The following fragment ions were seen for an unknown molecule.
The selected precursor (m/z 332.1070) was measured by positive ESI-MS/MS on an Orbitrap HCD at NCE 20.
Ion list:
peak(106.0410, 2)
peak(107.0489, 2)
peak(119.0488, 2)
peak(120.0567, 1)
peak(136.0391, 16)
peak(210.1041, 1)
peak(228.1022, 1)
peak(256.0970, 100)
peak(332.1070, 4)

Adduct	[M+H]+
Formula	C16H17N3O3S
Smiles	N=C(N)SCCc1ccc(OCc2ccc([N+](=O)[O-])cc2)cc1
